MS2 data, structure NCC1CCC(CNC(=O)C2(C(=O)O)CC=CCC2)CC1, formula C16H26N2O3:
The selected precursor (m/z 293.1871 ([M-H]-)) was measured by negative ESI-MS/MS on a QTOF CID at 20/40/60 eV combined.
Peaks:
# +++ 30-100%
249.197
# ++ 5-30%
247.181 108.045
# + 0-5%
245.166 124.077
CCS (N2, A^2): 193.5
